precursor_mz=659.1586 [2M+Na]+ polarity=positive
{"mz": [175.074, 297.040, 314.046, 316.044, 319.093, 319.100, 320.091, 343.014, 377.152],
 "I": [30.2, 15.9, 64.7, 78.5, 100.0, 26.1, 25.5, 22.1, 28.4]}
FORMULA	C13H16F2N2O3S
RDBE	6
INSTRUMENT	Bruker timsTOF Pro 2
COLLISION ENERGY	20/40/60 eV combined
CCS	235.6
